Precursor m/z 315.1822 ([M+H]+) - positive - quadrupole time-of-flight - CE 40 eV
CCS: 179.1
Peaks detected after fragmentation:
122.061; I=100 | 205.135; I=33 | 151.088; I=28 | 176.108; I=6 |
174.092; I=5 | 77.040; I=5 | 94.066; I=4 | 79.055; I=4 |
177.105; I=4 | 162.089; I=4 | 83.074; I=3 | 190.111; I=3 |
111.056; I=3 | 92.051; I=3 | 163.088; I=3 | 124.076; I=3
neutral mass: 314.1743
precursor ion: C17H23N4O2+
fragments: 205.135 C12H17N2O+; 176.108 C11H14NO+; 174.092 C11H12NO+; 151.088 C8H11N2O+; 122.061 C7H8NO+; 94.066 C6H8N+; 79.055 C6H7+; 77.040 C6H5+
formula: C17H22N4O2
rdbe: 9
groups: methoxy; tertiary amine; pyridine; piperidine; pyrimidine
smiles: n1c(CN2CCC(Oc3ncc(C)cn3)CC2)cccc1OC
name: 2-({1-[(6-methoxypyridin-2-yl)methyl]piperidin-4-yl}oxy)-5-methylpyrimidine
